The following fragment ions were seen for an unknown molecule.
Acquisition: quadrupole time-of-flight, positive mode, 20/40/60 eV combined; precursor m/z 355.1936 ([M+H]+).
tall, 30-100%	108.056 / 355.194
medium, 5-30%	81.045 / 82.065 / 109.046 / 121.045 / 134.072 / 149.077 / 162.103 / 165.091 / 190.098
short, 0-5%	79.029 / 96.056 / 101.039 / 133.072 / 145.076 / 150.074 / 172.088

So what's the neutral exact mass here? 354.1856. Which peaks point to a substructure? 109.046 = fluorobenzyl. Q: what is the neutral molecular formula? C20H23FN4O. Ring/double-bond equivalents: 11. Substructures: amide; aniline nitrogen; benzene ring; piperidine; aryl fluoride. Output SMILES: O=C(NCC1(c2ccc(F)cc2)CC1)C1CCN(c2cnccn2)CC1.
